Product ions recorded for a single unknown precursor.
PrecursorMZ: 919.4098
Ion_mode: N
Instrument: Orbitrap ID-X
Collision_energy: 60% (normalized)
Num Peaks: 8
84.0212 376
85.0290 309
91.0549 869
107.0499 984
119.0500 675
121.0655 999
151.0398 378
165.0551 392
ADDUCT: [M-H]-
FORMULA: C50H64O16
SMILES: COc1cccc(C)c1C(=O)OC1CC(OC2C(O)CC(OC3CCCC4C3C=CC3CCCCC=CC5C=C(C(=O)O)C(C)CC56OC(=O)C(=C6O)OC(=O)C34C)OC2C)OC(C)C1O
NAME: Deschlorothricin
